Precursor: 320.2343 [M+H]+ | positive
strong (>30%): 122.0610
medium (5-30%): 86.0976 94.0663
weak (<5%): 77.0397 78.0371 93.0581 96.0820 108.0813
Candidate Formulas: C15H30FN3O3 (-0.3 ppm), C17H34ClNO2 (-2.5 ppm), C18H29N3O2 (+3.3 ppm), C15H33N3O2S (-7.3 ppm), C23H29N (-9.3 ppm); 10 CHNOPSFCl formulas within 10 ppm
Formula: C18H29N3O2
Fragments: 122.0610 C7H8NO+, 94.0663 C6H8N+, 86.0976 C5H12N+
Rdbe: 6
Groups: amide; tertiary amine; piperidine
Smiles: Cc1ccc(C(=O)NCC2(N3CCCCC3)CCOCC2)n1C
Instrument: Bruker timsTOF Pro 2
Collision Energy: 60 eV
Ccs: 178.3
